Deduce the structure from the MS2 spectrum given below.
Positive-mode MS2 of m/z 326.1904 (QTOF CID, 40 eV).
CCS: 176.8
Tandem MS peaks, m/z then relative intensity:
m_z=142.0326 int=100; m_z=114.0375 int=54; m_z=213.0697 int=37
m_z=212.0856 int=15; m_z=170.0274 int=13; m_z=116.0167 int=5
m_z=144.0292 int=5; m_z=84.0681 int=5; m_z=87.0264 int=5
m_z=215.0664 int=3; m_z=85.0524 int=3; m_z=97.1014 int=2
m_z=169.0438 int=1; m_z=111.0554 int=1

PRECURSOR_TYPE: [M+H]+. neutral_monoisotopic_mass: 325.1824. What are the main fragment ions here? 213.0697 C9H13N2O2S+, 212.0856 C9H14N3OS+, 170.0274 C7H8NO2S+, 142.0326 C6H8NOS+, 116.0167 C4H6NOS+, 114.0375 C5H8NS+, 84.0681 C4H8N2+. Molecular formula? C16H27N3O2S. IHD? 5. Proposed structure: Cc1sc(=O)n(CC(=O)NCCNC2CCCCCC2)c1C.
